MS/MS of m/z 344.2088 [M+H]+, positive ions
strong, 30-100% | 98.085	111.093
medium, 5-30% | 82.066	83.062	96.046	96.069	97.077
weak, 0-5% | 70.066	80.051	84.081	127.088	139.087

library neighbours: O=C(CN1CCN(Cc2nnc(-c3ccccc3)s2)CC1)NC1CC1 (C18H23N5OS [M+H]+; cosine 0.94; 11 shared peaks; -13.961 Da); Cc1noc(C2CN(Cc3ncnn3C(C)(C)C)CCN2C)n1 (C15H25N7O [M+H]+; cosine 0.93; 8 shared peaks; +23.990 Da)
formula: C18H25N5O2
groups: amide, tertiary amine, benzene ring, piperazine
name: 2-{4-[(5-benzyl-1,3,4-oxadiazol-2-yl)methyl]piperazin-1-yl}-N,N-dimethylacetamide
smiles: c1ccc(Cc2nnc(CN3CCN(CC(=O)N(C)C)CC3)o2)cc1
instrument: Bruker timsTOF Pro 2
collision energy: 60 eV
ccs: 189.5
